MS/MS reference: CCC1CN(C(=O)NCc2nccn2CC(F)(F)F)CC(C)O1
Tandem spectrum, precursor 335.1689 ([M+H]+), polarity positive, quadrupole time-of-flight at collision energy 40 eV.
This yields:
112.113	0.02,
130.124	0.06,
163.048	1.00,
206.054	0.19
